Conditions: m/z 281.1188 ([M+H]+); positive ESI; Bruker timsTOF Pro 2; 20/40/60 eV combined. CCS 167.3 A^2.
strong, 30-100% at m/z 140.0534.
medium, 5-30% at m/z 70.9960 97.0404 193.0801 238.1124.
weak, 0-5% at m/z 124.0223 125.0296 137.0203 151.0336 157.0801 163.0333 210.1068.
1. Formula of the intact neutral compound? C11H16N6OS
2. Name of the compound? ({1-[(2-propyl-1,3-thiazol-4-yl)methyl]-1H-1,2,3-triazol-4-yl}methyl)urea
3. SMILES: CCCc1nc(Cn2cc(CNC(N)=O)nn2)cs1
